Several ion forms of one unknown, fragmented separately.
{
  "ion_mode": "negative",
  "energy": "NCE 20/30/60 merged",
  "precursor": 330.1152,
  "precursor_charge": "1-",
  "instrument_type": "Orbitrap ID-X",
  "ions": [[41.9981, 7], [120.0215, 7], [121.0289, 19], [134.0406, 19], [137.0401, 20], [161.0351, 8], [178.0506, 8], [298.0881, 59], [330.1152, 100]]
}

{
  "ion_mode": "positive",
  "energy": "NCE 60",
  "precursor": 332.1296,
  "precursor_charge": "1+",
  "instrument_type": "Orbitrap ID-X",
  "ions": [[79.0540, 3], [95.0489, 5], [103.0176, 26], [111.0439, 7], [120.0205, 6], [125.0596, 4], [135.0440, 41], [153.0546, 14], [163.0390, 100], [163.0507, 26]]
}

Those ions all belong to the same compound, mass 331.1225 from 330.1152 as [M-H]-; 331.1223 from 332.1296 as [M+H]+.
Q: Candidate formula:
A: C18H18FNO4
Q: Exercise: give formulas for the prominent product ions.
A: from the [M+H]+ precursor, 163.0390 C9H7O3+, 135.0440 C8H7O2+, 120.0205 C7H4O2+, 103.0176 C7H3O+, 95.0489 C6H7O+
Q: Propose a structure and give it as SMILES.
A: COC(=O)c1ccc(C(=O)NCC(OC)c2cccc(F)c2)cc1
